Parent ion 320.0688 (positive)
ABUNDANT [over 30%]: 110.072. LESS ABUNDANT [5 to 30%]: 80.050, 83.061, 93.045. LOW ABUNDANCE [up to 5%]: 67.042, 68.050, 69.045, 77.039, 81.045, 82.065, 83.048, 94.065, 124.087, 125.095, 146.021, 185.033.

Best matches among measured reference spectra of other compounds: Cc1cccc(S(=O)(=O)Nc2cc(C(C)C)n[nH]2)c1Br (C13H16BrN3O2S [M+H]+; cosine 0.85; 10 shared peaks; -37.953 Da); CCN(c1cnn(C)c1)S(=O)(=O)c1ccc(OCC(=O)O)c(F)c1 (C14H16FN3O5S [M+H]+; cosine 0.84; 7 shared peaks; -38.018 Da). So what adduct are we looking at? [M+H]+. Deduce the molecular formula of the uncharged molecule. C12H12F3N3O2S. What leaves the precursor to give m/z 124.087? C6H3F3O2S. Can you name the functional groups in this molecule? sulfonamide, benzene ring, pyrazole, aryl fluoride. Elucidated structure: CC(C)c1cc(NS(=O)(=O)c2cc(F)c(F)c(F)c2)[nH]n1. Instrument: Bruker timsTOF Pro 2. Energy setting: 60 eV. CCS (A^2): 170.1.
